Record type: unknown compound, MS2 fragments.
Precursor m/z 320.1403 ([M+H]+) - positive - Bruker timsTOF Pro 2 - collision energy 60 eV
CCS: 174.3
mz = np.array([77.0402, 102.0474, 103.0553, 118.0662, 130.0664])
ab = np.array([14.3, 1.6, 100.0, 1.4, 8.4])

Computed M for [M+H]+: 320.1403 - 1.0073 = 319.1330
Note: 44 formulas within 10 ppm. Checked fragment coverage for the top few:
C12H17N9S +0.8 ppm, 100%
C19H17N3O2 +3.0 ppm, 100%
C14H18ClN7 +5.6 ppm, 100%
C14H15F2N7 -8.4 ppm, 100%
C19H17N3O2 and C12H17N9S tie on the fragments. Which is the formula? C19H17N3O2 (+3.0 ppm, RDBE 13).
Given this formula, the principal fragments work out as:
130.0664 C9H8N+, loss of C10H10N2O2
103.0553 C8H7+, loss of C11H11N3O2
77.0402 C6H5+, loss of C13H13N3O2; phenyl
Putative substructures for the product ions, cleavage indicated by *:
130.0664 *CN1c2ccccc2CC1*
77.0402 *c1ccccc1
Record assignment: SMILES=NC(=O)C1Cc2ccccc2N1Cc1coc(-c2ccccc2)n1; formula=C19H17N3O2
